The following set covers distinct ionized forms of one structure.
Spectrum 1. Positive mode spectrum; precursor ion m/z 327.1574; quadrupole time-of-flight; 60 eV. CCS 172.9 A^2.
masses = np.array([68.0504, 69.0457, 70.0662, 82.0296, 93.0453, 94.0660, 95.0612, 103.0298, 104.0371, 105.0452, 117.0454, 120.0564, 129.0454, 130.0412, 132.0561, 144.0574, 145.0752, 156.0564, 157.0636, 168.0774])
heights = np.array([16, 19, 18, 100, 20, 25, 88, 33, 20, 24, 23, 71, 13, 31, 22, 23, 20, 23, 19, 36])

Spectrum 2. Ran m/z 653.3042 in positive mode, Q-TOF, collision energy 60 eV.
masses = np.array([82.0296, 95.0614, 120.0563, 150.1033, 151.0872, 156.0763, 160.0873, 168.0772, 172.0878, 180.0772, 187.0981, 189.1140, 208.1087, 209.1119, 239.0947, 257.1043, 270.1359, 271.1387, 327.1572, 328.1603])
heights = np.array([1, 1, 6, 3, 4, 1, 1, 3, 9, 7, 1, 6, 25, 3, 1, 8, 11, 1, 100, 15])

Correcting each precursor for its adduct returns 326.1501 from 327.1574 as [M+H]+, 326.1485 from 653.3042 as [2M+H]+.
Formula	C16H18N6O2
Fragments	from the [M+H]+ precursor, 168.0774 C7H10N3O2+, 130.0412 C7H4N3+, 120.0564 C6H6N3+, 103.0298 C6H3N2+, 95.0612 C5H7N2+
Smiles	Cn1c(N2CCC(Nc3ccnc(C#N)c3)C2)cc(=O)n(C)c1=O
